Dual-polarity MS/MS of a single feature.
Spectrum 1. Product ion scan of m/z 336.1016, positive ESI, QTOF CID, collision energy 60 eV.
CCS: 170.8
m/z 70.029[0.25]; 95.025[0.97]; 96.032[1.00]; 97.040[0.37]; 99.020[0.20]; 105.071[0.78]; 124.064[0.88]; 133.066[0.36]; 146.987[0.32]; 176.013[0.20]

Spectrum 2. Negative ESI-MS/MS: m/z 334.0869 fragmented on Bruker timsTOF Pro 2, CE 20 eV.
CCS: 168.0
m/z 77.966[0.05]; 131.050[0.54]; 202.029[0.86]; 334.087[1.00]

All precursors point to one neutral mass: 335.0943 from 336.1016 as [M+H]+, 335.0942 from 334.0869 as [M-H]-.
formula	C15H17N3O4S
fragments	from the [M-H]- precursor, 202.029 C6H8N3O3S-, 131.050 C9H7O-, 77.966 NO2S-
smiles	O=S(=O)(NC1CCc2c(O)cccc21)c1cnn2c1OCCC2
